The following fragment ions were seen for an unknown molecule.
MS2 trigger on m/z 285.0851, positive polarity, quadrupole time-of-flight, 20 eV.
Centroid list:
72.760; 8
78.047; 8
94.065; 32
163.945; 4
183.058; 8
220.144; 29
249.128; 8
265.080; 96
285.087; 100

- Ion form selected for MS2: [M+H]+
- What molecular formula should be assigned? C13H11F3N2O2
- Structure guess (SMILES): Cn1ccc(Cn2cc(C(F)(F)F)ccc2=O)cc1=O
